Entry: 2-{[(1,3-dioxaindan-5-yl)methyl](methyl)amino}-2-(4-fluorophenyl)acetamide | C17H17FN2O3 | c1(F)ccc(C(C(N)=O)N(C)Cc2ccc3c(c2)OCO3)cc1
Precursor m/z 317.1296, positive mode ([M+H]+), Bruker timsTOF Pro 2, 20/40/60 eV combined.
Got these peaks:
No.;m/z;height;annotation
1;77.039;117;C6H5+
2;79.054;38;C6H7+
3;84.081;34;
4;101.039;33;
5;105.034;54;C7H5O+
6;121.046;21;C8H6F+
7;135.045;1000;
8;141.052;42;
9;162.059;38;C9H7FN2+
10;179.086;29;
CCS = 172.4
